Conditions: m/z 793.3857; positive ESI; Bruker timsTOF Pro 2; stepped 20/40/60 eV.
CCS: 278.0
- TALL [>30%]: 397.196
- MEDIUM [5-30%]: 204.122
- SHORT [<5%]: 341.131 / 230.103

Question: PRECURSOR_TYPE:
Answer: [2M+H]+
Question: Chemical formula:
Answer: C18H23F3N6O
